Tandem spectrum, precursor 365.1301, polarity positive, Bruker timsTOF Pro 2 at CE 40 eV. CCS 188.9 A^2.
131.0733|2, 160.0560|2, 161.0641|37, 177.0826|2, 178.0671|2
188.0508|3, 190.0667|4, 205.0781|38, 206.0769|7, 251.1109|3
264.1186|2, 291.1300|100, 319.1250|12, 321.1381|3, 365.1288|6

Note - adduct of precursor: [M+H]+. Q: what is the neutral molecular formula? C21H17FN2O3. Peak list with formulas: 291.1300 C19H16FN2+, 205.0781 C11H10FN2O+, 161.0641 C10H8FN+. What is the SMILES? Cc1cc(C(=O)NC2(C(=O)O)Cc3ccccc3C2)c2ccc(F)cc2n1.
